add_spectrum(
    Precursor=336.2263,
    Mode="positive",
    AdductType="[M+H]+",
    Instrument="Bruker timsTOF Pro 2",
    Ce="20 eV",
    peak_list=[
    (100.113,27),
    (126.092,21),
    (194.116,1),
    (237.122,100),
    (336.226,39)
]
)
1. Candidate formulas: C16H28F3N3O (+1.7 ppm), C13H30ClN7O (-3.0 ppm), C19H27F2N3 (+5.1 ppm); 15 CHNOPSFCl formulas within 10 ppm
2. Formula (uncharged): C16H28F3N3O
3. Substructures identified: tertiary amine; urea; piperidine; trifluoromethyl
4. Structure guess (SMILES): C1CC(C)CCN1C(=O)NCCC1CCN(CC(F)(F)F)CC1
